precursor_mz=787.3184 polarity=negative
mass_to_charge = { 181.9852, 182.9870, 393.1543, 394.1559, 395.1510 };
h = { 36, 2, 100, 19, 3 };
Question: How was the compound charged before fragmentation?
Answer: [2M-H]-
Question: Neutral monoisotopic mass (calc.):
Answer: 394.1610
Question: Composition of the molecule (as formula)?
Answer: C17H26N6OS2
Question: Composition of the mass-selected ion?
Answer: C34H51N12O2S4-
Question: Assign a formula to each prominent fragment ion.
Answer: 181.9852 C6H4N3S2-
Question: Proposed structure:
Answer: s1c(NC(=O)NCC(C(C)C)N2CCN(C)CC2)nnc1-c1ccsc1
Question: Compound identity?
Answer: 1-[3-methyl-2-(4-methylpiperazin-1-yl)butyl]-3-[5-(thiophen-3-yl)-1,3,4-thiadiazol-2-yl]urea
Question: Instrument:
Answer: Bruker timsTOF Pro 2
Question: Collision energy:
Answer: stepped 20/40/60 eV
Question: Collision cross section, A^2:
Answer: 278.1
